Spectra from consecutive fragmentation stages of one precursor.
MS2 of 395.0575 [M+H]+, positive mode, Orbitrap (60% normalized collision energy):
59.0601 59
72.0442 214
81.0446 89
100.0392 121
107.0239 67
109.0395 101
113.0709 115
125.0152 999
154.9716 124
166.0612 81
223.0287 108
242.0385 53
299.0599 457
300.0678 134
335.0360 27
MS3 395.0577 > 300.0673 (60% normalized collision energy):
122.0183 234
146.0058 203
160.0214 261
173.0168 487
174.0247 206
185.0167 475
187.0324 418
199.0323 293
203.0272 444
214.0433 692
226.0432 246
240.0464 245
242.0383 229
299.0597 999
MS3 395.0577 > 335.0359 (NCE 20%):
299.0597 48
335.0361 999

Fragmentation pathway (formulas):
C16H16ClN4O4S+ -(C2H4O2)-> C14H12ClN4O2S+
- Molecular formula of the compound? C16H15ClN4O4S
- Propose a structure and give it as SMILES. COC(=O)Cn1c(Sc2cccc(Cl)c2)nc2c(=O)n(C)c(=O)n(C)c21
- Substance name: methyl {8-[(3-chlorophenyl)sulfanyl]-1,3-dimethyl-2,6-dioxo-1,2,3,6-tetrahydro-9H-purin-9-yl}acetate
